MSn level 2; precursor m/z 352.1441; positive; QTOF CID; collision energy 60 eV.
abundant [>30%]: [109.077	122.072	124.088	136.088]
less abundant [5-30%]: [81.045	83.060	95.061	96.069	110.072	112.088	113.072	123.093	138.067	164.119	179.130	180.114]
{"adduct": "[M+H]+", "candidate_formulas": "C15H18F5N3O (-0.5 ppm), C15H21N5O3S (+0.9 ppm), C13H18FN9S (-6.2 ppm); 64 CHNOPSFCl formulas within 10 ppm", "formula": "C15H21N5O3S", "fragments": "136.088 C7H10N3+, 124.088 C6H10N3+, 122.072 C6H8N3+, 109.077 C6H9N2+, 96.069 C5H8N2+", "smiles": "Cc1cc(N2CCCC(NS(=O)(=O)CC3(C#N)CC3)C2=O)n(C)n1"}
